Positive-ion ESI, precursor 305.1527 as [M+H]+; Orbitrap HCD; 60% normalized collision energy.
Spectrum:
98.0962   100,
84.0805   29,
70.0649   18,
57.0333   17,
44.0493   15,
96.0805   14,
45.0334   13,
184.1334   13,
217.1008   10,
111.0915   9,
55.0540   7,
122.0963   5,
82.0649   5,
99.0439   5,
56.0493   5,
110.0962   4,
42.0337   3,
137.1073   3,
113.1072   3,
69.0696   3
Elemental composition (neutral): C13H24N2O4S
Please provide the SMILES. C1C(NS(=O)(=O)C2CC2)CCCN1CC1COCCO1
